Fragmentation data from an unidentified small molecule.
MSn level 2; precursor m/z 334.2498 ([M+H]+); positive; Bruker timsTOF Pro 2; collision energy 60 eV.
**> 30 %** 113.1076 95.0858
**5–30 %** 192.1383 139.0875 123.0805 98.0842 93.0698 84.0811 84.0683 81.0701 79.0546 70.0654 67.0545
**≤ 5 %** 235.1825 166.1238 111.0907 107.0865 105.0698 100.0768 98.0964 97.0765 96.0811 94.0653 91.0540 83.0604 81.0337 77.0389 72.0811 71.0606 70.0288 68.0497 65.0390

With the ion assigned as [M+H]+, the free molecule has mass 334.2498 - 1.0073 = 333.2425.
Entry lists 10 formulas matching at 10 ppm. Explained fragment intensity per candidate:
C12H31N9S +0.6 ppm, 94%
C19H31N3O2 +2.7 ppm, 100%
C12H28FN9O +7.3 ppm, 95%
The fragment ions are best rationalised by C19H31N3O2 (delta +2.7 ppm, RDBE 6).
Given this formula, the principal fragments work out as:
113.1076 C6H13N2+, loss of C13H19NO2
95.0858 C7H11+, loss of C12H21N3O2
84.0811 C5H10N+, loss of C14H22N2O2
70.0654 C4H8N+, loss of C15H24N2O2; pyrrolinium (proline/pyrrolidine immonium)
67.0545 C5H7+, loss of C14H25N3O2
Substructure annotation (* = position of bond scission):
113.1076 *C(C)N1CCN(*)CC1
95.0858 *CC1=CCCCC1
70.0654 *N1CCCC1
Solution: 2-{4-[2-(cyclohex-1-en-1-yl)acetyl]piperazin-1-yl}-1-(pyrrolidin-1-yl)propan-1-one (C19H31N3O2), SMILES CC(C(=O)N1CCCC1)N1CCN(C(=O)CC2=CCCCC2)CC1.
